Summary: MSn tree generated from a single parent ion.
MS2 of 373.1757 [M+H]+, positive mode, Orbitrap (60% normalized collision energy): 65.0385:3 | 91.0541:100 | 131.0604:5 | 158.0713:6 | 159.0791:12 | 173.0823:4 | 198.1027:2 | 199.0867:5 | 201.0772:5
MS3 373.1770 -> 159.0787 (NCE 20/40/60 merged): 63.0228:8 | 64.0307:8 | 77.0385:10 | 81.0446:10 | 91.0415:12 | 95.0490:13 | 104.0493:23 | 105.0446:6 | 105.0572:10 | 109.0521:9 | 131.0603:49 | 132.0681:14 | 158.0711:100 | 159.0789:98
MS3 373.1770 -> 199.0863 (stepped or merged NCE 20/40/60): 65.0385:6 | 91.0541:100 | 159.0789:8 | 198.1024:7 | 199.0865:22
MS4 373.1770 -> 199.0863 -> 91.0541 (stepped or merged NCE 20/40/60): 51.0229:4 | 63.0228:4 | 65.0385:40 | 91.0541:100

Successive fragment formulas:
C21H21N6O+ -(C12H12N3O)-> C9H9N3+
C21H21N6O+ -(C9H10N4)-> C12H11N2O+ -(C5H4N2O)-> C7H7+
formula	C21H20N6O
smiles	Cc1c(C(=O)NCc2ccc(-n3ccnc3)nc2)cnn1Cc1ccccc1
